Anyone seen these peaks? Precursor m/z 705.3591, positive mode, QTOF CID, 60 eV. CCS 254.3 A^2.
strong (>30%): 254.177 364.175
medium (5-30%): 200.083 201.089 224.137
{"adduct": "[2M+Na]+", "formula": "C18H23N5O2", "fragments": "364.175 C18H23N5NaO2+; 200.083 C11H10N3O+", "smiles": "CNC(=O)C1CCCN(C(=O)c2cnn(-c3ccccn3)c2CC)C1", "name": "1-[5-ethyl-1-(pyridin-2-yl)-1H-pyrazole-4-carbonyl]-N-methylpiperidine-3-carboxamide"}
